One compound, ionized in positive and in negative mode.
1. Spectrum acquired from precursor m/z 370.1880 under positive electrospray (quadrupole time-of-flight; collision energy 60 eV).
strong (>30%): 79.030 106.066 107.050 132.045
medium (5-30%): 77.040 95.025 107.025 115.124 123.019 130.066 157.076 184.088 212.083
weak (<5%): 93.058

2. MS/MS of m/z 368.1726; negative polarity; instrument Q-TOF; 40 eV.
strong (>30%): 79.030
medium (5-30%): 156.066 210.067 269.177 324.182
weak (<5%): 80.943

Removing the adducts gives 369.1807 from 370.1880 as [M+H]+, 369.1799 from 368.1726 as [M-H]-.
FORMULA	C19H23N5O3
FRAGMENTS	from the [M-H]- precursor, 324.182 C18H22N5O-; 210.067 C12H8N3O-; 79.030 C4H3N2-
SMILES	CCN1CCN(Cc2ccc(NC(=O)c3cnc(C(=O)O)cn3)cc2)CC1
NAME	5-({4-[(4-ethylpiperazin-1-yl)methyl]phenyl}carbamoyl)pyrazine-2-carboxylic acid
